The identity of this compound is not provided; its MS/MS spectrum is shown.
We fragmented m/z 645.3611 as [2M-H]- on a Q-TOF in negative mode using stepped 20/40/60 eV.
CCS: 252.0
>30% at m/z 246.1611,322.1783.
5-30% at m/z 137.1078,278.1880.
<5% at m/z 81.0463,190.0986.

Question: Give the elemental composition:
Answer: C16H25N3O4
Question: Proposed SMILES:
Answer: C1(OC)CC(CC(=O)O)N(C(=O)c2cnn(CC(C)C)c2C)C1
